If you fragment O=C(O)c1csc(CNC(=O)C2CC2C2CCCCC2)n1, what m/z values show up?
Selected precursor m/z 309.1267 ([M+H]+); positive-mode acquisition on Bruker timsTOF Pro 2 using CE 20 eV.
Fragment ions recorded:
Tall	133.1016 [C10H13+], 151.1122 [C10H15O+], 309.1274 [C15H21N2O3S+], 91.0546 [C7H7+]
Medium	107.0860 [C8H11+], 291.1170 [C15H19N2O2S+], 159.0229, 105.0706 [C8H9+]
Ion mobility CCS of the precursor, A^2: 177.9
